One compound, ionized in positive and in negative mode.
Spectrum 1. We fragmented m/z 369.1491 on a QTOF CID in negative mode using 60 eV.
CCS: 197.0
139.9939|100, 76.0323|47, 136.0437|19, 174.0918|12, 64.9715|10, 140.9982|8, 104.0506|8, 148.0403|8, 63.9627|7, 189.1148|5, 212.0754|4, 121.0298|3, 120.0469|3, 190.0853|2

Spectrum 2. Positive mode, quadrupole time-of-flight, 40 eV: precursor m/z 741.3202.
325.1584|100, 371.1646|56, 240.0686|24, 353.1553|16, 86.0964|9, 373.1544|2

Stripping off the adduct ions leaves 370.1564 from 369.1491 as [M-H]-, 370.1565 from 741.3202 as [2M+H]+.
formula: C17H26N2O5S
fragments: from the [M-H]- precursor, 174.0918 C11H12NO-, 139.9939 C6H4O2S-, 136.0437 C4H10NO2S-, 76.0323 C6H4-, 64.9715 HO2S-
smiles: CCN(CC)S(=O)(=O)c1ccc(C(=O)NC(C(=O)O)C(C)(C)C)cc1
